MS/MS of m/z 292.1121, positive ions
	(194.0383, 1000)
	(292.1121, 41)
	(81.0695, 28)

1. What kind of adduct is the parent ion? [M+H]+
2. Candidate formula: C14H17N3O2S
3. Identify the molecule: 8-((1S,2S)-2-Hydroxy-2-methylcyclopentyl)-2-(methylthio)pyrido[2,3-d]pyrimidin-7(8H)-one
4. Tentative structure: CSc1ncc2ccc(=O)n(C3CCCC3(C)O)c2n1
5. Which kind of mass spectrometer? Orbitrap ID-X
6. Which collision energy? NCE 30%
